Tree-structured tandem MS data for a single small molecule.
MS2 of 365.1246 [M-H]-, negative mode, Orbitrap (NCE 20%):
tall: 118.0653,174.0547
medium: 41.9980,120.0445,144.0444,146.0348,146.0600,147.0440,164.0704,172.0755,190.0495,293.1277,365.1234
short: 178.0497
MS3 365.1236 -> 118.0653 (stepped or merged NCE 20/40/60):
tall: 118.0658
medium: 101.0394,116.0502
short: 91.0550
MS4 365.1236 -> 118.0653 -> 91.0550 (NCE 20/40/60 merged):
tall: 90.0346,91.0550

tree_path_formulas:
C19H17N4O4- -(C11H9N3O4)-> C8H8N- -(CHN)-> C7H7-
Assigned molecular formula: C19H18N4O4
SMILES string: CC(C(=O)NC(Cc1ccccc1)C(=O)O)n1nnc2ccccc2c1=O
